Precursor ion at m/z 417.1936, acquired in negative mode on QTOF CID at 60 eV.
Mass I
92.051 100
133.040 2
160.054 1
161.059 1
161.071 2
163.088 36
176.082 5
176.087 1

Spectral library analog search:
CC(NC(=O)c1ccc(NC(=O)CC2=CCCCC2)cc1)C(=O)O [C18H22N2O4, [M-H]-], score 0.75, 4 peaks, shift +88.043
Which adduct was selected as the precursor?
[M-H]-
So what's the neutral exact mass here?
418.2005
Formula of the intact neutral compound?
C24H26N4O3
Fragment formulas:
176.082 C9H10N3O-; 163.088 C9H11N2O-; 92.051 C6H6N-
Structure, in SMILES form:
CN(CC(=O)Nc1ccccc1)C(=O)C1CCOC1c1cnn(Cc2ccccc2)c1
